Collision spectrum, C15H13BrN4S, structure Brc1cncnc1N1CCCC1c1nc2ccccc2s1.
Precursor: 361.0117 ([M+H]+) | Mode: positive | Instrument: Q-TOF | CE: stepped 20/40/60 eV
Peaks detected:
- high, 30-100%: 173.0301 [C10H7NS+],188.0536 [C11H10NS+],281.0860 [C15H13N4S+],361.0121 [C15H14BrN4S+]
- mid, 5-30%: 148.0223 [C8H6NS+],155.0736,173.9670 [C4H5BrN3+],185.9670 [C5H5BrN3+],186.0377 [C11H8NS+],253.0550 [C13H9N4S+]
- low, 0-5%: 109.0113,131.9446,149.0299 [C8H7NS+],154.0656,211.9828 [C7H7BrN3+],226.0439
Ion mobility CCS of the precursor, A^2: 171.6
